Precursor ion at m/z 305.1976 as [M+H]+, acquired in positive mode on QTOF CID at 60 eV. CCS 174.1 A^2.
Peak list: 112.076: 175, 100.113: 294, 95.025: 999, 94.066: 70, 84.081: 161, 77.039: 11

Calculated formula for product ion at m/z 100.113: C6H14N+. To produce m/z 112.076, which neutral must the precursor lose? C10H15N3O. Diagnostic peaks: 84.081 = tetrahydropyridinium (piperidine type). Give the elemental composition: C16H24N4O2. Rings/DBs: 7. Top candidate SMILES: CC1CCN(C(=O)C2CCN(C(=O)c3cn[nH]c3)CC2)CC1. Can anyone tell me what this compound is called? 4-methyl-1-[1-(1H-pyrazole-4-carbonyl)piperidine-4-carbonyl]piperidine.
